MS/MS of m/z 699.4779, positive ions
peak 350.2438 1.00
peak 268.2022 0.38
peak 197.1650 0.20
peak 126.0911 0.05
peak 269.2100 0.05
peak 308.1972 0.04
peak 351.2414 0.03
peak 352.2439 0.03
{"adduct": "[2M+H]+", "formula": "C19H31N3O3", "smiles": "C1CC(N(C)C(=O)C2CC2C)CN(C(=O)C2CCC(=O)N2C(C)C)C1", "instrument": "Bruker timsTOF Pro 2", "collision_energy": "40 eV", "ccs": "289.6"}
